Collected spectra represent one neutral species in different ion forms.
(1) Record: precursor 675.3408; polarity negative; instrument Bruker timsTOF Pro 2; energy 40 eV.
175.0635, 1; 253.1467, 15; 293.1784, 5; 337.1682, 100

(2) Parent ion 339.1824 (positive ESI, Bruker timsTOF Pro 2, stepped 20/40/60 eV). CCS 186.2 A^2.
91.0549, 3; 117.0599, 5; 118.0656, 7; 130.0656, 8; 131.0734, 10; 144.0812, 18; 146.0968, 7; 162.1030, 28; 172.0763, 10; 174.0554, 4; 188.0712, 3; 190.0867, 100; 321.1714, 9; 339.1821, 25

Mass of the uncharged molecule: 338.1740 from 675.3408 as [2M-H]-, 338.1751 from 339.1824 as [M+H]+.
{"formula": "C19H22N4O2", "fragments": "from the [M+H]+ precursor, 190.0867 C11H12NO2+, 172.0763 C11H10NO+, 162.1030 C9H12N3+, 144.0812 C10H10N+, 131.0734 C9H9N+", "smiles": "OC(=O)c1cccc2c1CCCN2Cc1nnc(C2CC2)n1C1CC1"}
